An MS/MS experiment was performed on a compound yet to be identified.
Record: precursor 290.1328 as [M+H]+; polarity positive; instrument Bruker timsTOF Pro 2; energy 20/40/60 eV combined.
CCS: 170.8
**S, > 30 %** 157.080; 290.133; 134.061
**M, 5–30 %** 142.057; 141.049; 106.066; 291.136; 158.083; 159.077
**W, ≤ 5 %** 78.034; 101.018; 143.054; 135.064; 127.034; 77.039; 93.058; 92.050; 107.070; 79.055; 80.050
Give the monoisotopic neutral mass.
289.1249
Formula:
C15H19N3OS
Annotation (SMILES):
CC(C)(C)c1csc(NC(=O)CCc2cccnc2)n1
